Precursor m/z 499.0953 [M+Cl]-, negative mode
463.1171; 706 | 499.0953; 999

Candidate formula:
C24H21ClN4O4
Annotate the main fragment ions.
463.1171 C24H20ClN4O4-
Give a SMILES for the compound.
COc1ccc(Cn2c(=O)c3ncccc3n(CC(=O)NCc3ccccc3Cl)c2=O)cc1
Instrument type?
Orbitrap ID-X
Which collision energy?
NCE 15
